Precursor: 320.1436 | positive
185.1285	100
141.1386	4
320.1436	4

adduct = [M+H]+
neutral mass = 319.1354
candidate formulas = C13H19F6NO (-2.4 ppm), C16H21N3O2S (+2.7 ppm), C13H20ClF2N5 (-3.8 ppm); 21 CHNOPSFCl formulas within 5 ppm
formula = C16H21N3O2S
precursor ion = C16H22N3O2S+
fragments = 185.1285 C9H17N2O2+, 141.1386 C8H17N2+
smiles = CC(c1nc2ccccc2s1)N1CCN(CCC(=O)O)CC1
instrument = Orbitrap ID-X
collision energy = NCE 20%
